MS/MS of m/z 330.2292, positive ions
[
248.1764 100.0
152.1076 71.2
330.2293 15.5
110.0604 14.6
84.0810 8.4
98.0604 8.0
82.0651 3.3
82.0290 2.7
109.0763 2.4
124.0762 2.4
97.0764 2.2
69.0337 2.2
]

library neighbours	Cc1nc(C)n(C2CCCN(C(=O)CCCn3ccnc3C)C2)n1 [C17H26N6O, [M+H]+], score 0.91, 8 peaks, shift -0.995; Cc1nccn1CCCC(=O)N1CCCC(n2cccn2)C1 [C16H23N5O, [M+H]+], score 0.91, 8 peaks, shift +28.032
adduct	[M+H]+
candidate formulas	C10H29ClFN9 (+0.2 ppm), C18H27N5O (+1.1 ppm), C18H35NS2 (+2.5 ppm), C10H28FN7O4 (+9.9 ppm); 12 CHNOPSFCl formulas within 10 ppm
formula	C18H27N5O
groups	amide, pyrrolidine, imidazole, pyrazole
name	1-{2-[(3,5-dimethyl-1H-pyrazol-1-yl)methyl]pyrrolidin-1-yl}-4-(2-methyl-1H-imidazol-1-yl)butan-1-one
smiles	Cc1cc(C)n(CC2CCCN2C(=O)CCCn2ccnc2C)n1
instrument	Bruker timsTOF Pro 2
collision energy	stepped 20/40/60 eV
ccs	171.4
